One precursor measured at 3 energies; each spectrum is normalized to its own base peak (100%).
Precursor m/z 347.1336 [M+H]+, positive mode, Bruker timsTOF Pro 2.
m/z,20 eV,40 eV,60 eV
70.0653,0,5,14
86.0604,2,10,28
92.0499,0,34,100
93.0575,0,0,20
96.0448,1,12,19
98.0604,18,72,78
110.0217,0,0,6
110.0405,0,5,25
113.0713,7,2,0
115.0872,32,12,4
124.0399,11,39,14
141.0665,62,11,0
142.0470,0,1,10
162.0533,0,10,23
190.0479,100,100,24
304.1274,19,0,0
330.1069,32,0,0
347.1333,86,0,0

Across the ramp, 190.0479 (C8H7F3NO+) is the base peak at the low end and 92.0499 (C6H6N+) at the high end.
1. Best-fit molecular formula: C14H17F3N4O3
2. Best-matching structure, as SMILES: NC(=O)C1CCN(C(=O)NCc2cccnc2OCC(F)(F)F)C1
